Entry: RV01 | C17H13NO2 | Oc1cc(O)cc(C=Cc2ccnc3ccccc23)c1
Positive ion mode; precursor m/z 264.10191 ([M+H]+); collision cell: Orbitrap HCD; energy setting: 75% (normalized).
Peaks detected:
# >30%
154.06534 [C11H8N+]
# 5-30%
130.06534 [C9H8N+]	143.07320	180.08124	192.08124	193.08908	194.09686	262.08688
